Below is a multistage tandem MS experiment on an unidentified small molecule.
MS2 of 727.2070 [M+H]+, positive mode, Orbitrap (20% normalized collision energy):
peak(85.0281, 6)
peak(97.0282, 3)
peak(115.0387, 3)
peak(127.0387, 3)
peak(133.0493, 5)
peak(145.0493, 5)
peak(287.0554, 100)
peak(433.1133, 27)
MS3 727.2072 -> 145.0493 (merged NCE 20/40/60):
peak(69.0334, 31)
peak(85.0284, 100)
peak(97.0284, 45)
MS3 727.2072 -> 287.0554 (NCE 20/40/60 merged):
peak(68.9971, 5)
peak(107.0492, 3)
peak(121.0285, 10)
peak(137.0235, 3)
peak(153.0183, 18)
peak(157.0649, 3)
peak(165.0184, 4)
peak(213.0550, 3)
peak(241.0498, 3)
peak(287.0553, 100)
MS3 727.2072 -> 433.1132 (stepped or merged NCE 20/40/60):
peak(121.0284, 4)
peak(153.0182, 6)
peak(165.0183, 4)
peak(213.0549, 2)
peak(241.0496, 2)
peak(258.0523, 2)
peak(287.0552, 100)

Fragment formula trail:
C32H39O19+ -(C26H30O15)-> C6H9O4+
C32H39O19+ -(C17H28O13)-> C15H11O6+
C32H39O19+ -(C11H18O9)-> C21H21O10+
1. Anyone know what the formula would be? C32H38O19
2. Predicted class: Flavonoid glycosides
3. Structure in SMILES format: CC1OC(Oc2cc(O)c3c(=O)c(OC4OC(CO)C(OC5OC(CO)C(O)C(O)C5O)C4O)c(-c4ccc(O)cc4)oc3c2)C(O)C(O)C1O
